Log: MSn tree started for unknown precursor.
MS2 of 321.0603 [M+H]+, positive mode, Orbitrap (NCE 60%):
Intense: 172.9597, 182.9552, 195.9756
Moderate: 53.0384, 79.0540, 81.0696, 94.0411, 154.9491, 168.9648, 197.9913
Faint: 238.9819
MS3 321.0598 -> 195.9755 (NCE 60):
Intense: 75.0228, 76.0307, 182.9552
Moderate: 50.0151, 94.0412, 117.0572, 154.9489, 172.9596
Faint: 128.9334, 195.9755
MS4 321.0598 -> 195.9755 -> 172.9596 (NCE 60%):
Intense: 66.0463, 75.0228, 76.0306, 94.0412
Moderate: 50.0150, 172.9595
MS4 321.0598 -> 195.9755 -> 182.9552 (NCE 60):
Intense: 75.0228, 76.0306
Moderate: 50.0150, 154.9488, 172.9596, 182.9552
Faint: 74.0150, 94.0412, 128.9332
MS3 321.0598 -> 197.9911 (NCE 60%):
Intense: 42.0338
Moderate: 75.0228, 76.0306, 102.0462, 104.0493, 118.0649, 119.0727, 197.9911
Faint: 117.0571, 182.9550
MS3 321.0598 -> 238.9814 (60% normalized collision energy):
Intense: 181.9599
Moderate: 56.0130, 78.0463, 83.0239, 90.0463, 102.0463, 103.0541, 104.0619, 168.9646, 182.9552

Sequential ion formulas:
C15H18BrN2O+ -(C7H11NO)-> C8H7BrN+
C15H18BrN2O+ -(C7H9NO)-> C8H9BrN+
C15H18BrN2O+ -(C6H10)-> C9H8BrN2O+
1. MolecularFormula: C15H17BrN2O
2. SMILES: CC(=NNC(=O)C1CC12CCC2)c1ccc(Br)cc1
